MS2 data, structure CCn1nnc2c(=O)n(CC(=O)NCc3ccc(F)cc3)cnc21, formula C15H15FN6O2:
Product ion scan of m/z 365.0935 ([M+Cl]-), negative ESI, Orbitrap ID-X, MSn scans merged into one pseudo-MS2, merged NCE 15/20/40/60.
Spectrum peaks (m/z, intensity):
strong (>30%): 120.0202 164.0576 [C6H6N5O-] 329.1168 [C15H14FN6O2-]
medium (5-30%): 41.9984 [CNO-] 83.0251 94.0411 107.0126 108.0568 122.0724 136.0517 178.0732 [C7H8N5O-] 365.0927
